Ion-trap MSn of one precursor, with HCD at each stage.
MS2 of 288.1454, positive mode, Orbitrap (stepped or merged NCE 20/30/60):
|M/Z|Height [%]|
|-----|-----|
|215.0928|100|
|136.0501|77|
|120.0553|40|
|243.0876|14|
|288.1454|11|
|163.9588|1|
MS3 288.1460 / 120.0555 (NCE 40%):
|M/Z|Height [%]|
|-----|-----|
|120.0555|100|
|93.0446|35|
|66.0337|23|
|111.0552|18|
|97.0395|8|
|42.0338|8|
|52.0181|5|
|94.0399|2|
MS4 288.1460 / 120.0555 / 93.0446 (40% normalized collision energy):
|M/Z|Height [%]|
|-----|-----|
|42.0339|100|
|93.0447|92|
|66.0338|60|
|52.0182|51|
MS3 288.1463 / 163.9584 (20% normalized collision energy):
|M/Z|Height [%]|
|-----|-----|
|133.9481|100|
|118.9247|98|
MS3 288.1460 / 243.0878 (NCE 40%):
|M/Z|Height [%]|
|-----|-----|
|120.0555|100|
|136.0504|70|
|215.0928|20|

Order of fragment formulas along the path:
C14H18N5O2+, minus C8H12N2O2 gives C6H6N3+, minus CHN gives C5H5N2+
C14H18N5O2+, minus C2H7N gives C12H11N4O2+
Precursor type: [M+H]+
Composition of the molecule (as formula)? C14H17N5O2
Write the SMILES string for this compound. C1(C(=O)N(C)C)CCCN1C(=O)c1nccn2ccnc12
